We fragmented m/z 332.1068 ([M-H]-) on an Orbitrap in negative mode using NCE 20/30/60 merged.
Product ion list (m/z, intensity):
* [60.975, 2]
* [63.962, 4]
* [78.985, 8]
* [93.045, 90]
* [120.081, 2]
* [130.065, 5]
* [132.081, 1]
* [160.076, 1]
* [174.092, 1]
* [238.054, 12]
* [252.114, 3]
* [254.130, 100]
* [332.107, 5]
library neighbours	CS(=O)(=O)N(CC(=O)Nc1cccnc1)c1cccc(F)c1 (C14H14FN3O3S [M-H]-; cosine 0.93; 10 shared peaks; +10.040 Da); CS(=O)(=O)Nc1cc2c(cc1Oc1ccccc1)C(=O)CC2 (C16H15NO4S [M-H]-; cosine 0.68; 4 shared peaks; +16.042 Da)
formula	C16H19N3O3S
fragments	254.130 C15H16N3O-; 252.114 C15H14N3O-; 238.054 C11H12NO3S-; 130.065 C9H8N-; 93.045 C5H5N2-; 78.985 CH3O2S-; 63.962 O2S-
rdbe	9
groups	amide; aniline nitrogen; sulfonamide; benzene ring; pyridine
smiles	Cc1ccc(C)c(N(CC(=O)Nc2cccnc2)S(C)(=O)=O)c1
name	2-[2,5-dimethyl(methylsulfonyl)anilino]-N-(3-pyridinyl)acetamide
